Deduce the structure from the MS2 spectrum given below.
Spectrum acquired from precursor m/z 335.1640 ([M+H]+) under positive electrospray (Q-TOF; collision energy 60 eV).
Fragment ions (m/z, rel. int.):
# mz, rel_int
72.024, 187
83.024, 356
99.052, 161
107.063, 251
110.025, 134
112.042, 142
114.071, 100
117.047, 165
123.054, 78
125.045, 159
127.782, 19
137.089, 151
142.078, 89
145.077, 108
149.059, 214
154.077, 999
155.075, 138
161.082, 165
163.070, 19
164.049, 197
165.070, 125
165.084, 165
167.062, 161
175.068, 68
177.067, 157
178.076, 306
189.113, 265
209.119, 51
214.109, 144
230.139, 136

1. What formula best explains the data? C15H19FN6O2
2. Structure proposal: CCc1ncnc(N2CCC(NC(C)=O)(c3nc(C)no3)C2)c1F
